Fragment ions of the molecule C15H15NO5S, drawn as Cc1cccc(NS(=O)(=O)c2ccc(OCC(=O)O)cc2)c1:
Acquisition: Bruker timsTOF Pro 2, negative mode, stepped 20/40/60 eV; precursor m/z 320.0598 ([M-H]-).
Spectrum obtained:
pic 92.0269 / 196
pic 93.0346 / 121
pic 105.0584 / 63
pic 108.0217 / 224
pic 155.9889 / 116
pic 169.0205 / 31
pic 262.0547 / 1000
